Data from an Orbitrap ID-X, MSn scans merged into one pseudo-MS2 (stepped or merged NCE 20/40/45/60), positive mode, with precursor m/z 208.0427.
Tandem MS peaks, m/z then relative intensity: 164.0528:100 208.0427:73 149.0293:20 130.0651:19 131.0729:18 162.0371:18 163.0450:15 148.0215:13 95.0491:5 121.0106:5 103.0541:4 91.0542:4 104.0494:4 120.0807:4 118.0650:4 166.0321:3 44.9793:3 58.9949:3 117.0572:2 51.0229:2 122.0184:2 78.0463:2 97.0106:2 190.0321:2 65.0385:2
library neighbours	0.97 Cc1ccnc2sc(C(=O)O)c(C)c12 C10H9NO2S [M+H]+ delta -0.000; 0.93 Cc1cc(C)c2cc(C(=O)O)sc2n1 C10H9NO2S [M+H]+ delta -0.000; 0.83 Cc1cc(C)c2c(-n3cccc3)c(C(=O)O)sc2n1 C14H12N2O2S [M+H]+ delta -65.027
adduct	[M+H]+
formula	C10H9NO2S
rdbe	7
smiles	Cc1ccc2c(C)c(C(=O)O)sc2n1
